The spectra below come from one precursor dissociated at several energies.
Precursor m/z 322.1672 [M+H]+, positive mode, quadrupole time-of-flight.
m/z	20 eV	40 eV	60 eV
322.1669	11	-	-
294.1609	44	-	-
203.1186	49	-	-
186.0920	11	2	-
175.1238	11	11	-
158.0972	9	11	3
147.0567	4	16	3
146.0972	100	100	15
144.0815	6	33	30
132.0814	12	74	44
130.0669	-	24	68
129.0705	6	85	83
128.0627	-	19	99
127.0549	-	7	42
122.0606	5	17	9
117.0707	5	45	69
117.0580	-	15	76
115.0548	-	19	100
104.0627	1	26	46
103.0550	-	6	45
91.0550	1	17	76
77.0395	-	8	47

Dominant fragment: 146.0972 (C10H12N+) at low energy, 115.0548 (C9H7+) at high energy.
Q: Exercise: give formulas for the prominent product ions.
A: 203.1186 C12H15N2O+; 186.0920 C12H12NO+; 175.1238 C11H15N2+; 158.0972 C11H12N+; 146.0972 C10H12N+; 144.0815 C10H10N+; 132.0814 C9H10N+; 130.0669 C9H8N+
Q: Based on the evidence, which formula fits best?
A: C18H19N5O
Q: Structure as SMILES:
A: NC1CN(C(=O)Cn2nnc3ccccc32)CC1c1ccccc1
